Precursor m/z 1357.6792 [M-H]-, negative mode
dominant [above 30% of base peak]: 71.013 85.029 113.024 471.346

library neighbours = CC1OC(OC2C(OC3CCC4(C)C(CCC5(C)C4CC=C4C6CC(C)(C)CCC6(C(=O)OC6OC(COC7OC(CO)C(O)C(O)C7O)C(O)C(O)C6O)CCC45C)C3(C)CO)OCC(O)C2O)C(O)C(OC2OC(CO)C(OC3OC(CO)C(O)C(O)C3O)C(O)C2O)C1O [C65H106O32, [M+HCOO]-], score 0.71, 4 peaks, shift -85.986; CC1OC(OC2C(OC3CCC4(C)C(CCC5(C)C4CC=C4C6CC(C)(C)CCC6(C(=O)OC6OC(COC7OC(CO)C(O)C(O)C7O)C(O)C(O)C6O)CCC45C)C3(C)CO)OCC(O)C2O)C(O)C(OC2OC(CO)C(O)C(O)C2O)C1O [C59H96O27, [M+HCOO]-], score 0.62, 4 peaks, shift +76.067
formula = C67H106O28
precursor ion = C67H105O28-
fragments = 471.346 C30H47O4-, 113.024 C5H5O3-, 85.029 C4H5O2-, 71.013 C3H3O2-
diagnostic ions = 113.024 = hexuronic-acid or hexose ring fragment
rdbe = 15
smiles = C1C(OC(=O)C(C)=CCCC(C)(O)C=C)C(C)(C)CC2C3=CCC4C5(C)CCC(OC6OC(COC7OCC(O)C(O)C7O)C(O)C(OC7OCC(O)C(O)C7O)C6OC6OC(CO)C(O)C(O)C6OC6OCC(O)C(O)C6O)C(C)(C)C5CCC4(C)C3(C)CCC12C(=O)O
instrument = Orbitrap ID-X
collision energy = NCE 60%
